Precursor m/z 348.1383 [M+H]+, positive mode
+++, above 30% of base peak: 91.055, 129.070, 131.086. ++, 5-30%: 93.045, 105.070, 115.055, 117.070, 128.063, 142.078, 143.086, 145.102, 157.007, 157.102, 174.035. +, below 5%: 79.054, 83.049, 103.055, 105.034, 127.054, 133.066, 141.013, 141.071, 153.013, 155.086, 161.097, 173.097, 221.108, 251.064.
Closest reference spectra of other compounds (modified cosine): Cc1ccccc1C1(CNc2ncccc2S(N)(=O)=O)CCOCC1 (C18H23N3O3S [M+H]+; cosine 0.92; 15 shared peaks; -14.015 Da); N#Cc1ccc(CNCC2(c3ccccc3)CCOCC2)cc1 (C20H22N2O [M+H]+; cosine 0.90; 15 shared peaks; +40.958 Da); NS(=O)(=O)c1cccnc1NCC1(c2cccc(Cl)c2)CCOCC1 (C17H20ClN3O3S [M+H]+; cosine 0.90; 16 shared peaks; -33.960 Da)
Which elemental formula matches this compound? C17H21N3O3S
PRECURSOR_FORMULA: C17H22N3O3S+
Give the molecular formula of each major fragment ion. 131.086 C10H11+, 129.070 C10H9+, 91.055 C7H7+
Best-matching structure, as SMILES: NS(=O)(=O)c1cccnc1NCC1(c2ccccc2)CCOCC1
Which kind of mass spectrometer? Bruker timsTOF Pro 2
Collision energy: 40 eV
Collision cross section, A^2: 176.6
